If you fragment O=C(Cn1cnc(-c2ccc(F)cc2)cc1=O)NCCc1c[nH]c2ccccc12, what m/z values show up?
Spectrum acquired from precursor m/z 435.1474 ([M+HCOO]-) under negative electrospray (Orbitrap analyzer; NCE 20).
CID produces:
LARGE (30-100%): 389.1411 | MEDIUM (5-30%): 41.9980, 185.0711, 203.0618 | SMALL (0-5%): 44.9977, 387.1255
